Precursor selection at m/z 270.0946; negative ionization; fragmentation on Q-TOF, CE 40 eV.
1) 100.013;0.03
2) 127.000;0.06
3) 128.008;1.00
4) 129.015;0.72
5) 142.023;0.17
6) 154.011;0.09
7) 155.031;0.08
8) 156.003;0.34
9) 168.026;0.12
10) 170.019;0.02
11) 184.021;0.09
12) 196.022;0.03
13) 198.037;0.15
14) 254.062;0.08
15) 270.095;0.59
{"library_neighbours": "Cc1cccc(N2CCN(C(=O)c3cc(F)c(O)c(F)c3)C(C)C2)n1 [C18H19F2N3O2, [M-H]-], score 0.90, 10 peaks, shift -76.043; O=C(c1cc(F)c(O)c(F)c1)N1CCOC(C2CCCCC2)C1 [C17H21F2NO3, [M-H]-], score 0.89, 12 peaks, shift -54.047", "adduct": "[M-H]-", "neutral_mass": "271.1020", "formula": "C13H15F2NO3", "fragments": "156.003 C7H2F2O2-, 129.015 C6H3F2O-, 128.008 C6H2F2O-", "groups": "amide, phenol, benzene ring, aryl fluoride", "smiles": "c1c(C(=O)N2CCOCCC2C)cc(F)c(O)c1F", "name": "2,6-difluoro-4-(5-methyl-1,4-oxazepane-4-carbonyl)phenol"}
